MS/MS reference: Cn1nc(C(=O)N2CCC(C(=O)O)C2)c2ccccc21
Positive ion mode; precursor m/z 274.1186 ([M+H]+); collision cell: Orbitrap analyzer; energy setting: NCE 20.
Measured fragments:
major:
159.0551
moderate:
177.0659 274.1188
minor:
98.0599
